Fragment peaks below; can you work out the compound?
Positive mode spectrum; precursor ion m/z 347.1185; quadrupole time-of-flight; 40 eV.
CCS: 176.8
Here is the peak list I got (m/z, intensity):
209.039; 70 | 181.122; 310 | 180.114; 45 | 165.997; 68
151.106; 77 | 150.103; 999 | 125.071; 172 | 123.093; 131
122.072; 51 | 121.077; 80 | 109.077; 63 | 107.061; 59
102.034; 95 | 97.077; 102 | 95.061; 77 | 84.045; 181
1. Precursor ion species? [M+H]+
2. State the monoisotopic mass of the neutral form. 346.1100
3. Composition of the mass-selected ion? C16H19N4O3S+
4. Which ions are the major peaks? 150.103 C8H12N3+; 125.071 C6H9N2O+; 84.045 C4H6NO+
5. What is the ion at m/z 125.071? C6H9N2O+
6. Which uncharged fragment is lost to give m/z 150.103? C8H7NO3S
7. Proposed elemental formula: C16H18N4O3S
8. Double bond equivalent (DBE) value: 10
9. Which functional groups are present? nitrile, sulfonamide, benzene ring, morpholine, pyrazole
10. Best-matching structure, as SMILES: CCn1cc(C2CN(S(=O)(=O)c3ccccc3C#N)CCO2)cn1
